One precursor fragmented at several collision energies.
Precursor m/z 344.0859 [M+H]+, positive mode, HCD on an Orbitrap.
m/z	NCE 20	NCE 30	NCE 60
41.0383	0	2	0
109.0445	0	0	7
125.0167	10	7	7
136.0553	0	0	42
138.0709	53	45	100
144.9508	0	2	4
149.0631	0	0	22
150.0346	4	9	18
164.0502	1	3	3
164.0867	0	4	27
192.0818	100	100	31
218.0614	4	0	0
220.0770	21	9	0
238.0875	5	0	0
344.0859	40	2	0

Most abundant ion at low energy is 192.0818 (C11H11FNO+); at high energy it is 138.0709 (C8H9FN+).
formula: C17H14FN3O2S
smiles: N1(c2ccc(C)c(F)c2)CC(c2nc(-c3cccs3)no2)CC1=O
